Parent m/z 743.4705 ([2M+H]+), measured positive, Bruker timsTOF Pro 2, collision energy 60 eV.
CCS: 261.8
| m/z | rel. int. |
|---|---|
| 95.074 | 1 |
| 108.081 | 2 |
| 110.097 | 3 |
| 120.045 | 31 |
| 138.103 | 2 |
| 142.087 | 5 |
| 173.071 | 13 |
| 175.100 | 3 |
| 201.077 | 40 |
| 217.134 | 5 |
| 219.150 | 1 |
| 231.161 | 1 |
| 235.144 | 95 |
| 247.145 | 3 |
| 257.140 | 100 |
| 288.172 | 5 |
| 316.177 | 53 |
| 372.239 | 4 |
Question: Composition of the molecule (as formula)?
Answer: C20H29N5O2
Question: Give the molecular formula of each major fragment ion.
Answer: 316.177 C16H22N5O2+; 257.140 C14H17N4O+; 235.144 C13H19N2O2+; 201.077 C10H9N4O+; 120.045 C7H6NO+
Question: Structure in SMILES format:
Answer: CC(C)(C)n1cc(CNc2ccc(C(=O)N3CCC(CO)CC3)cc2)nn1
Question: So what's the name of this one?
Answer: [1-(4-{[(1-tert-butyl-1H-1,2,3-triazol-4-yl)methyl]amino}benzoyl)piperidin-4-yl]methanol
